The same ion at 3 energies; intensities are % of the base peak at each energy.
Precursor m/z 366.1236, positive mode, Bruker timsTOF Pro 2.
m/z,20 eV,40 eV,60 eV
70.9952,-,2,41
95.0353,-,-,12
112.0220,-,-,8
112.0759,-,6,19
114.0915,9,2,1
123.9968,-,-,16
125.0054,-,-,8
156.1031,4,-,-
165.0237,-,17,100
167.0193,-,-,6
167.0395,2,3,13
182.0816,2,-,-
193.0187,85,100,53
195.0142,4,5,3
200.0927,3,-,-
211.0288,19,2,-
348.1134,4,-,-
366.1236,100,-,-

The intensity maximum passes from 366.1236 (C15H20N5O4S+) at low energy to 165.0237 (C6H5N4S+) at high energy.
Question: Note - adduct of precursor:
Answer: [M+H]+
Question: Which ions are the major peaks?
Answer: 193.0187 C7H5N4OS+, 167.0395 C6H7N4S+, 165.0237 C6H5N4S+, 112.0759 C6H10NO+
Question: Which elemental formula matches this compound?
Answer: C15H19N5O4S
Question: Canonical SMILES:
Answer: Cc1nc(-c2nnc[nH]2)sc1C(=O)N(CCC(=O)O)CC1CCCO1
